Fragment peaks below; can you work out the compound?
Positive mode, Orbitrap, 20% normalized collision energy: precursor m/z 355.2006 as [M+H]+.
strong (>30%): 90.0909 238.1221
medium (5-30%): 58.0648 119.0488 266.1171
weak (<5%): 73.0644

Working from [M+H]+: M = 355.2006 - 1.0073 = 354.1933 Da.
How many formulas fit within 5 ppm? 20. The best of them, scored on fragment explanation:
C15H27N6O2P 0.0 ppm, 100%
C14H23FN8O2 +1.5 ppm, 100%
C21H26N2O3 -2.9 ppm, 100%
C17H22N8O +4.7 ppm, 91%
Result: C21H26N2O3 (-2.9 ppm, RDBE 10). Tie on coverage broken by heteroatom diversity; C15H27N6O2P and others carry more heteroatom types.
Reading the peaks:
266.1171 C17H16NO2+, loss of C4H11NO
238.1221 C16H16NO+, loss of C5H11NO2
119.0488 C8H7O+, loss of C13H20N2O2
90.0909 C4H12NO+, loss of C17H15NO2
58.0648 C3H8N+, loss of C18H19NO3
Everything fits COCCCNC(=O)C(Cc1ccccc1)NC(=O)c1ccc(C)cc1, a C21H26N2O3 molecule.
